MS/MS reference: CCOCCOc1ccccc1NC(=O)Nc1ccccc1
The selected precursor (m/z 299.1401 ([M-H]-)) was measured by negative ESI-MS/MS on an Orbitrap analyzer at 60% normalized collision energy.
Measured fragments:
mass 41.003 i 29 | mass 43.018 i 74 | mass 92.050 i 999 | mass 93.034 i 31 | mass 107.037 i 147 | mass 108.045 i 267 | mass 118.029 i 98 | mass 132.045 i 34 | mass 134.060 i 86
